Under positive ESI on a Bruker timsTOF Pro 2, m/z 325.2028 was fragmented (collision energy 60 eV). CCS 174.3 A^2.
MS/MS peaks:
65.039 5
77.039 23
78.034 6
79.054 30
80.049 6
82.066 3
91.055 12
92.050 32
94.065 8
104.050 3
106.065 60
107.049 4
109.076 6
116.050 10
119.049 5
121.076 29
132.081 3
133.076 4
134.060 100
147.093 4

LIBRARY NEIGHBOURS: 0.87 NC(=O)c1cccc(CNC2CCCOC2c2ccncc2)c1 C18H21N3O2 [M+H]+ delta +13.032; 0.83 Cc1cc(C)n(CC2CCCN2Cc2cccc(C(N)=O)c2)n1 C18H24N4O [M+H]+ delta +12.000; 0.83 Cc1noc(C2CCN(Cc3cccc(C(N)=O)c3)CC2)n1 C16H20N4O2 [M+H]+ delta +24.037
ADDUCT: [M+H]+
CANDIDATE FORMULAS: C19H24N4O (+1.6 ppm), C19H32S2 (+3.0 ppm), C15H32O5S (-4.7 ppm), C15H30ClFN2O2 (-7.6 ppm); 25 CHNOPSFCl formulas within 10 ppm
FORMULA: C19H24N4O
FRAGMENTS: 134.060 C8H8NO+, 106.065 C7H8N+, 92.050 C6H6N+
NAME: 3-[(3-{[(6-methylpyridin-2-yl)amino]methyl}pyrrolidin-1-yl)methyl]benzamide
SMILES: Cc1cccc(NCC2CCN(Cc3cccc(C(N)=O)c3)C2)n1
